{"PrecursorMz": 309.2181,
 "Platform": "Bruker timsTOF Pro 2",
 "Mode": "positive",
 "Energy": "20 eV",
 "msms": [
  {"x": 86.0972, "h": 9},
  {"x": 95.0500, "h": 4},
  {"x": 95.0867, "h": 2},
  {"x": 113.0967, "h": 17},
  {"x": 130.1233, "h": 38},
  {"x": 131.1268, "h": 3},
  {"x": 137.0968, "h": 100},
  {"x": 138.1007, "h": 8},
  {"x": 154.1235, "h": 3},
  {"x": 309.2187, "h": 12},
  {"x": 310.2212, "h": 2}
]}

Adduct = [M+H]+
Formula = C17H28N2O3
Smiles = CC(NC(=O)NC(c1ccco1)C(C)(C)C)C1CCOCC1
Name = 3-[1-(furan-2-yl)-2,2-dimethylpropyl]-1-[1-(oxan-4-yl)ethyl]urea
